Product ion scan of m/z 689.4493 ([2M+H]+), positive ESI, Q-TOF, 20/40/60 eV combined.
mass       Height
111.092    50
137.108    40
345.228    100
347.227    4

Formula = C19H28N4O2
Groups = urea; benzene ring; pyrazole
Smiles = Cc1cccc(OCC(C)NC(=O)NC(C)c2c(C)nn(C)c2C)c1
